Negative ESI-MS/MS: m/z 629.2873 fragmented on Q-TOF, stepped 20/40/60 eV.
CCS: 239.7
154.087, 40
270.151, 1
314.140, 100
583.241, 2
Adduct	[2M-H]-
Formula	C18H21NO4
Precursor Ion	C36H41N2O8-
Fragments	314.140 C18H20NO4-; 154.087 C8H12NO2-
Smiles	O=C(O)C1CC12CCN(C(=O)Cc1ccc3c(c1)CCO3)CC2
